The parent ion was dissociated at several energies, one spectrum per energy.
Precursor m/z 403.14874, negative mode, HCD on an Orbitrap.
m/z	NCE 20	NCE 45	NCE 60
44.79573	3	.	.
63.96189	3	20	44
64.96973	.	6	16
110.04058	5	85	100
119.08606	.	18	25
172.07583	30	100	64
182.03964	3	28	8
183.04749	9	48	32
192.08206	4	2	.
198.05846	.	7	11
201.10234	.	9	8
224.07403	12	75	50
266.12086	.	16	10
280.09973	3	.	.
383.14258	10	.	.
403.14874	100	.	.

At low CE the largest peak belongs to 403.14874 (C21H24FN2O3S-); by high CE, 110.04058 (C6H5FN-) is largest.
1. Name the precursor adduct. [M-H]-
2. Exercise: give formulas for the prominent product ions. 224.07403 C11H14NO2S-, 198.05846 C9H12NO2S-, 183.04749 C9H11O2S-, 172.07583 C11H10NO-, 119.08606 C9H11-, 110.04058 C6H5FN-, 64.96973 HO2S-, 63.96189 O2S-
3. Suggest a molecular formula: C21H25FN2O3S
4. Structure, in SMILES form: Cc1cc(C)c(S(=O)(=O)N2CCCC(C(=O)Nc3ccccc3F)C2)c(C)c1
